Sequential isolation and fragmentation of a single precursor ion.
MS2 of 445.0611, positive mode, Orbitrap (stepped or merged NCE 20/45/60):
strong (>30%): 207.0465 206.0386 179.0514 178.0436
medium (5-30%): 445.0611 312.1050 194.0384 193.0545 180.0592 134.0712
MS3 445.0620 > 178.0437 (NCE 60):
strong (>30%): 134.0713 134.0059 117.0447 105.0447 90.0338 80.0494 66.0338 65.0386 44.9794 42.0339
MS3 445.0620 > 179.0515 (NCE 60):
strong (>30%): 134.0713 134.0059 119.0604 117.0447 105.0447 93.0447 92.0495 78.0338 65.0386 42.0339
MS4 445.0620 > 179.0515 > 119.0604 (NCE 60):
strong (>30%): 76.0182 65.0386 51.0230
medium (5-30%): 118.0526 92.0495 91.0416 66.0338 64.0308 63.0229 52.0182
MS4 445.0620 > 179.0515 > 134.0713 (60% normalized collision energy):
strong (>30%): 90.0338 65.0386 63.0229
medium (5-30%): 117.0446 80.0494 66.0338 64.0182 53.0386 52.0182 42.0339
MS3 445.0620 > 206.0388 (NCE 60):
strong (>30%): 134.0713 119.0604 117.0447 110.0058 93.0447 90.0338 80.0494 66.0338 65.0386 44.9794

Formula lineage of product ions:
C17H16F3N4O3S2+ -(C8H8F3NO2S)-> C9H8N3OS+
Adduct	[M+H]+
Formula	C17H15F3N4O3S2
Smiles	Cc1nnc2sc(C(=O)NCc3ccc(S(=O)(=O)C(F)(F)F)cc3)c(N)c2c1C
